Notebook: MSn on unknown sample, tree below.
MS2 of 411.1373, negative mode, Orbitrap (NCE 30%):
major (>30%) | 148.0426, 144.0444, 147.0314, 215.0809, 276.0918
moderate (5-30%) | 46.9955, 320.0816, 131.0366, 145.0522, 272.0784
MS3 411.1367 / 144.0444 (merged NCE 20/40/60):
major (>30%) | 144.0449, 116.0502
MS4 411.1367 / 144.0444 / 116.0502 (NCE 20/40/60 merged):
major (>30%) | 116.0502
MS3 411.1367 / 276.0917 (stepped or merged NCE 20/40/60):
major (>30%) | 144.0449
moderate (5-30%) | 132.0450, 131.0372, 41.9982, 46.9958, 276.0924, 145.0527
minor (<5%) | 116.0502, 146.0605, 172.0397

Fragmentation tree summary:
C22H23N2O4S-, minus C13H17NO3S gives C9H6NO-, minus CO gives C8H6N-
ADDUCT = [M-H]-
FORMULA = C22H24N2O4S
SMILES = CSCCC(NC(=O)Cn1ccc2cc(OCc3ccccc3)ccc21)C(=O)O
